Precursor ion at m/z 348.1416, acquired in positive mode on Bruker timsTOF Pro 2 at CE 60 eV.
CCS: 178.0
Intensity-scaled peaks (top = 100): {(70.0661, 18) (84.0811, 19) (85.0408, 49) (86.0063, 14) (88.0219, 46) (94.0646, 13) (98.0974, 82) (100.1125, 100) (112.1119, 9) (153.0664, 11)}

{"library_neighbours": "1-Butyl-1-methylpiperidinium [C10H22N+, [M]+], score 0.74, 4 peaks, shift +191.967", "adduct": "[M+H]+", "candidate_formulas": "C14H25N3O3S2 (+1.7 ppm), C11H23F2N3O5S (+4.8 ppm), C10H25N3O8S (-5.5 ppm); 68 CHNOPSFCl formulas within 10 ppm", "formula": "C14H25N3O3S2", "name": "3-(azepane-1-sulfonyl)-N-(cyclopropylmethyl)-1,3-thiazolidine-4-carboxamide", "smiles": "O=C(NCC1CC1)C1CSCN1S(=O)(=O)N1CCCCCC1"}
